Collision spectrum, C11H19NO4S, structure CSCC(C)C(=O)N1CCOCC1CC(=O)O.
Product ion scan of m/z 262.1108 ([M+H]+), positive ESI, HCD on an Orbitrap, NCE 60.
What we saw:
S, over 30%: 61.0104	86.0598	89.0417
M, 5 to 30%: 41.0385	46.9949	55.0540	58.0649
W, up to 5%: 49.0105	130.0497
